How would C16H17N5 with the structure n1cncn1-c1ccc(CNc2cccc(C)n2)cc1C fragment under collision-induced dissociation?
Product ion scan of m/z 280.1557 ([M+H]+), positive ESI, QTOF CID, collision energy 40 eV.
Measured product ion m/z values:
|Peak m/z|abundance|ion|
|---|---|---|
|118.066|100|C8H8N+|
|145.077|28||
|172.088|26|C10H10N3+|
|117.058|23|C8H7N+|
|91.055|23|C7H7+|
|116.050|3|C8H6N+|
Ion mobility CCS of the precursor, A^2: 166.8
